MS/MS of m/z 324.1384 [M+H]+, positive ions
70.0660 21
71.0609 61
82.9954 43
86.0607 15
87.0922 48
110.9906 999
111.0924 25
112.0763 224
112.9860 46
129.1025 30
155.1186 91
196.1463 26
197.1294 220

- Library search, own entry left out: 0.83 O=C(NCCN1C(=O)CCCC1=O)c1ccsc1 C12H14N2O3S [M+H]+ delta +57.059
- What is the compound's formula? C15H21N3O3S
- Fragment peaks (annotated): 197.1294 C10H17N2O2+; 155.1186 C8H15N2O+; 112.0763 C6H10NO+; 110.9906 C5H3OS+; 71.0609 C3H7N2+
- functional_groups: amide; piperazine; thiophene
- Any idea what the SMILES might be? CC(=O)N1CCN(C(=O)CCCNC(=O)c2ccsc2)CC1
- Instrument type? Bruker timsTOF Pro 2
- Energy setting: 40 eV
- Collision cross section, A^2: 178.5
